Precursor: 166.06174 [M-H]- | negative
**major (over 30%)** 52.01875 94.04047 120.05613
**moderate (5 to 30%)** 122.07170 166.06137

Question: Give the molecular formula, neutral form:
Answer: C7H9N3O2
Question: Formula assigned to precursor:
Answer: C7H8N3O2-
Question: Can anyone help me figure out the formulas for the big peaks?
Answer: 122.07170 C6H8N3-; 120.05613 C6H6N3-; 94.04047 C4H4N3-
Question: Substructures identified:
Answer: carboxylic acid
Question: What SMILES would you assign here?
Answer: O=C(O)C1CCCc2ncnn21
Question: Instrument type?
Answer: Orbitrap ID-X
Question: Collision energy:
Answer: NCE 30
